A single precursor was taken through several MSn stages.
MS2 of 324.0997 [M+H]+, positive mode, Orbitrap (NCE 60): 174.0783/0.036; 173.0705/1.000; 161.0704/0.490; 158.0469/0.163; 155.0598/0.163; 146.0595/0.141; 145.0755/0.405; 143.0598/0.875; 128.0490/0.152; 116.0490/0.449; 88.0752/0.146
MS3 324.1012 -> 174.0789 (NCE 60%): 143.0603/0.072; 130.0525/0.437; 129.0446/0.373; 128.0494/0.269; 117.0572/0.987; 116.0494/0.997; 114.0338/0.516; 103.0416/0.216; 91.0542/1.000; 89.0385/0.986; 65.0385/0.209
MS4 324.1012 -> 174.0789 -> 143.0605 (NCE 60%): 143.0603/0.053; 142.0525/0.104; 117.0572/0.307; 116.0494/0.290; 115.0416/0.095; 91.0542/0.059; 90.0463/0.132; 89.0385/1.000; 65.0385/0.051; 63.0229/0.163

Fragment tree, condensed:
C14H18N3O4S+ -(C4H8NO3S)-> C10H10N2O+ -(CH3O)-> C9H7N2+
Proposed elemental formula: C14H17N3O4S
Structure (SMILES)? COc1ccc2cccc(NS(=O)(=O)N3CCOCC3)c2n1
